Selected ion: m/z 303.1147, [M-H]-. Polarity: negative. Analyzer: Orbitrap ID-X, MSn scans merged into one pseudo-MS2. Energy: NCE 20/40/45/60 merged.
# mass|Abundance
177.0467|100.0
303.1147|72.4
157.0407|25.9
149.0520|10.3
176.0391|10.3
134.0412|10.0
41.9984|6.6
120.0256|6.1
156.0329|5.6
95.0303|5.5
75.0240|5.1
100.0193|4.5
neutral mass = 304.1223
formula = C16H17FN2O3
fragments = 177.0467 C9H6FN2O-; 176.0391 C9H5FN2O-; 157.0407 C9H5N2O-; 156.0329 C9H4N2O-; 149.0520 C8H6FN2-; 134.0412 C8H5FN-; 95.0303 C6H4F-; 41.9984 CNO-
smiles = CC1CC(C(=O)Nc2nc(-c3ccccc3F)co2)CCO1
